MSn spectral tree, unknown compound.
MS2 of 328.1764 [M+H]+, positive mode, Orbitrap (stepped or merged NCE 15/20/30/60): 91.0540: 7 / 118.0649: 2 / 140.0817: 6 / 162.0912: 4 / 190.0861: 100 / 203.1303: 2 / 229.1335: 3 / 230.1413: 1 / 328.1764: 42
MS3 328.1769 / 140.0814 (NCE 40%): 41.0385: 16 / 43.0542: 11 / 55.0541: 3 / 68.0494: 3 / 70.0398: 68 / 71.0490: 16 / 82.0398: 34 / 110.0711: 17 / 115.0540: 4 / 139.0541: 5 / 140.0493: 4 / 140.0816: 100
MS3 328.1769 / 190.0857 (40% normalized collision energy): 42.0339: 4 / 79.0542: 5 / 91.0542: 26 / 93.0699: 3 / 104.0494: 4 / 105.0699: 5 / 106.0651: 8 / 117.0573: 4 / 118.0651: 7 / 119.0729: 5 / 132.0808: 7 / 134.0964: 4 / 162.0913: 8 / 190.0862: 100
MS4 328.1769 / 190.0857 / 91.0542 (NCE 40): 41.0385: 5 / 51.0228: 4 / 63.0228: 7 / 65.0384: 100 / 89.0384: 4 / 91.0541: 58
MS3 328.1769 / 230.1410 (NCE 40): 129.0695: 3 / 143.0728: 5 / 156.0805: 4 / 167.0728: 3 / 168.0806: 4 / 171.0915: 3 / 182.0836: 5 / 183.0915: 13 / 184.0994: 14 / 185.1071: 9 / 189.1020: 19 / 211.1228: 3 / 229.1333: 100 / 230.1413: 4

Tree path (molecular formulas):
C17H22N5O2+, minus C6H10N4 gives C11H12NO2+
C17H22N5O2+, minus C5H6O2 gives C12H16N5+
Formula: C17H21N5O2
Smiles: O=C(c1ccc(N2CCOCC2)cc1)N1CC(Cn2ccnn2)C1
